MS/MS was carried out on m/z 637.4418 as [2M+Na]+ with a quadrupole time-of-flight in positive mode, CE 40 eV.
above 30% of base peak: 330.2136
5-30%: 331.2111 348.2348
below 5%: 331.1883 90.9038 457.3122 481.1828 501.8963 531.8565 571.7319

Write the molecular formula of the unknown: C17H29N3O2
Which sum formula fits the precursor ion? C34H58N6NaO4+
